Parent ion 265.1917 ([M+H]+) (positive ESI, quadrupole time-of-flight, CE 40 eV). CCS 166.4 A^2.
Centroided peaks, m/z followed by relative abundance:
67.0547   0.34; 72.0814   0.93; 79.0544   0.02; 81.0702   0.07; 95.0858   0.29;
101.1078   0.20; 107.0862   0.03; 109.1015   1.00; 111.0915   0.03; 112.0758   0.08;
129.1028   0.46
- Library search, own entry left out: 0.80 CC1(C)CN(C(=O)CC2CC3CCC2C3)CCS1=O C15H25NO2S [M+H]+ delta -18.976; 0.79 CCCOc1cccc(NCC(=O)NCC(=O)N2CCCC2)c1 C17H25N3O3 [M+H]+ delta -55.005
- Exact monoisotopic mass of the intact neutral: 264.1838
- Formulas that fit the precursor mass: C8H24N8S (-0.2 ppm), C15H24N2O2 (+2.4 ppm), C13H29O3P (-3.8 ppm); 7 CHNOPSFCl formulas within 10 ppm
- Which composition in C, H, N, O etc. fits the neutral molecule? C15H24N2O2
- Which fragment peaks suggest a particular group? 72.0814 = valine immonium
- What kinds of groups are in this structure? amide, lactam
- Annotated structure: CC1(C)CNC(=O)C1NC(=O)CC1CC2CCC1C2
